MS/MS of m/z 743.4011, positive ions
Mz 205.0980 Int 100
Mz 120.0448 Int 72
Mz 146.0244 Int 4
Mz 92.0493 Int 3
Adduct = [2M+H]+
Neutral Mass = 371.1957
Formula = C19H25N5O3
Precursor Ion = C38H51N10O6+
Smiles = Cc1noc(C2CCN(C(=O)c3ccc(NC(=O)NC(C)C)cc3)CC2)n1
Name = 1-{4-[4-(3-methyl-1,2,4-oxadiazol-5-yl)piperidine-1-carbonyl]phenyl}-3-(propan-2-yl)urea
Instrument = Bruker timsTOF Pro 2
Collision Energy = 60 eV
Ccs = 278.7
